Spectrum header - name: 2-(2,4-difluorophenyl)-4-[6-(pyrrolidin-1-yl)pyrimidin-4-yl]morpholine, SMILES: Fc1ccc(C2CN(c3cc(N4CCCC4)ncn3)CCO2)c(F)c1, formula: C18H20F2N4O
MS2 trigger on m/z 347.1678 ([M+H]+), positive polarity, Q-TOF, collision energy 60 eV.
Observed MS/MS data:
{121.077, 43} {135.067, 100} {149.083, 46} {163.105, 37} {177.114, 97} {305.121, 73}(C15H15F2N4O+) {345.151, 40} {347.168, 39}(C18H21F2N4O+)
CCS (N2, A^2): 182.9
